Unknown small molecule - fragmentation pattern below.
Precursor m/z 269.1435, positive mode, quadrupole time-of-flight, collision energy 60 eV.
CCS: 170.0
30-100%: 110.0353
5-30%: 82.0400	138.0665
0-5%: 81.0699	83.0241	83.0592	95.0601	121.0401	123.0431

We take [M+H]+, so the intact neutral weighs 269.1435 - 1.0073 = 268.1362 Da.
Only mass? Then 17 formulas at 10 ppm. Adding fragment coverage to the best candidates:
C12H20N4OS +1.6 ppm, 100%
C14H21ClN2O +7.4 ppm, 100%
C13H21N2O2P +8.1 ppm, 100%
Equally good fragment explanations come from C12H20N4OS and C14H21ClN2O. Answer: C12H20N4OS, with +1.6 ppm error and RDBE 5.
Diagnostic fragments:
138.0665 C6H8N3O+, loss of C6H13NS
110.0353 C4H4N3O+, loss of C8H17NS
95.0601 C5H7N2+, loss of C7H14N2OS
82.0400 C3H4N3+, loss of C9H17NOS
Fragments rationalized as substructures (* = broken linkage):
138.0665 *C(=O)Nc1cnn(CC)c1
110.0353 *C(=O)Nc1cnn(*)c1
95.0601 *c1cnn(CC)c1
82.0400 *Nc1cnn(*)c1
ID: CCn1cc(NC(=O)N2CC(C)SC(C)C2)cn1  FORMULA: C12H20N4OS
